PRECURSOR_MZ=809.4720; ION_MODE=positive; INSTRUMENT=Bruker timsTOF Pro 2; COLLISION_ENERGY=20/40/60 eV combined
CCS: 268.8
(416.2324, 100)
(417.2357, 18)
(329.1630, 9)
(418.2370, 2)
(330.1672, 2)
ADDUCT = [2M+Na]+
FORMULA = C24H31N3O2
FRAGMENTS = 329.1630 C20H22N2NaO+
NAME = 3-({2-[(morpholin-4-yl)methyl]phenyl}amino)-1-(2,4,6-trimethylphenyl)pyrrolidin-2-one
SMILES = Cc1cc(C)c(N2CCC(Nc3ccccc3CN3CCOCC3)C2=O)c(C)c1
